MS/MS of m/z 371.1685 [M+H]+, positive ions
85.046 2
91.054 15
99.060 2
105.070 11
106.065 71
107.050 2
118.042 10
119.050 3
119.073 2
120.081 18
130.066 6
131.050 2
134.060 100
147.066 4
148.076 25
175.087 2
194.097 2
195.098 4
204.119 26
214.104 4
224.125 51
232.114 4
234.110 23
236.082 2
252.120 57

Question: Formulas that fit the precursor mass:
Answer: C13H27ClN4O6 (-1.9 ppm), C20H20F2N4O (+1.9 ppm), C13H28FN4O3PS (+2.3 ppm), C18H25F2N2O2P (-2.6 ppm), C11H26N6O6S (-6.0 ppm); 81 CHNOPSFCl formulas within 10 ppm
Question: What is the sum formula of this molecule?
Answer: C20H20F2N4O
Question: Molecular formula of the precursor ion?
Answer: C20H21F2N4O+
Question: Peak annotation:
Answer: 252.120 C14H16F2NO+, 134.060 C8H8NO+, 106.065 C7H8N+
Question: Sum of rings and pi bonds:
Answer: 12
Question: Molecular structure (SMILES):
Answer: O=C(NCC1CCC(F)(F)C1)c1ccc(Cn2nnc3ccccc32)cc1
Question: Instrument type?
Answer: Bruker timsTOF Pro 2
Question: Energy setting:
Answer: 40 eV
Question: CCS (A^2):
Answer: 196.7
